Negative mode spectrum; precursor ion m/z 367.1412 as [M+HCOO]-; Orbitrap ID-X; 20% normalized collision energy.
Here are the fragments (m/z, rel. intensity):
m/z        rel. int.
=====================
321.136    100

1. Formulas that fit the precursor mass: C18H18N4O2 (+0.1 ppm), C10H20ClFN8O (-0.8 ppm), C7H21ClF2N8O2 (-4.4 ppm); 21 CHNOPSFCl formulas within 5 ppm
2. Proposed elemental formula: C18H18N4O2
3. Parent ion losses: CH2O2 (formic acid from the adduct) to 321.136
4. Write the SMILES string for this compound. Cc1cccc(C)c1NC(=O)CNC(=O)c1ccc2[nH]ncc2c1
